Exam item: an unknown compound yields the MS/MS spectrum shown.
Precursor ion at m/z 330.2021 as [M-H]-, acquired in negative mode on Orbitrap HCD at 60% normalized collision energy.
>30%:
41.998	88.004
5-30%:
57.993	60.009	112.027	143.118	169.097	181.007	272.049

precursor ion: C15H28N3O5-
formula: C15H29N3O5
class: Organooxygen compounds / Alcohols and polyols
groups: amide, alcohol
smiles: C(C)(C)CC(C(=O)NC(C(=O)NC)C(C)(C)C)C(O)C(=O)NO
name: Marimastat
